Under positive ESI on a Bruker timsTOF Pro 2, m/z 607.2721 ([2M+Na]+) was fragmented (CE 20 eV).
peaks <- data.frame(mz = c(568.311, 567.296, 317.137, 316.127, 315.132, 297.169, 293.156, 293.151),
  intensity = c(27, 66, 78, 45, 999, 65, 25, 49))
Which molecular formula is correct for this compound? C15H20N2O4
Major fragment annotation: 315.132 C15H20N2NaO4+
